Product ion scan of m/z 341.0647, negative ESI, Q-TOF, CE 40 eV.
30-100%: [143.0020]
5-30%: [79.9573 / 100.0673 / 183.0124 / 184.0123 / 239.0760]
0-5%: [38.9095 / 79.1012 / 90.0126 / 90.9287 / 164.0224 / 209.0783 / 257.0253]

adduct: [M-H]-
formula: C14H16ClFN4OS
smiles: O=C(NCC1CC(F)CN1Cc1nccs1)c1cc(Cl)c[nH]1
name: 4-chloro-N-{[(2S,4S)-4-fluoro-1-[(1,3-thiazol-2-yl)methyl]pyrrolidin-2-yl]methyl}-1H-pyrrole-2-carboxamide
